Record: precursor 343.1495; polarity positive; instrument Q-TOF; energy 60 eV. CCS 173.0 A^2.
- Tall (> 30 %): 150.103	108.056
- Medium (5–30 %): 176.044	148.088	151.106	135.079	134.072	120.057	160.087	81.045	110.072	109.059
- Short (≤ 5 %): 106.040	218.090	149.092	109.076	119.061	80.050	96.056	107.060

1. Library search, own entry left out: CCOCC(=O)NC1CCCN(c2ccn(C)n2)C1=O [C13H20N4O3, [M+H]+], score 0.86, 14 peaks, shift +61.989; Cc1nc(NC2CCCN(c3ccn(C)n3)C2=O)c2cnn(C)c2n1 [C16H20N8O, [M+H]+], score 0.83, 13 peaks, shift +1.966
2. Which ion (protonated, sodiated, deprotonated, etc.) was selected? [M+H]+
3. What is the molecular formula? C14H17F3N6O
4. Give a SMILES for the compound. Cn1ccc(N2CCCC(Nc3ccn(CC(F)(F)F)n3)C2=O)n1
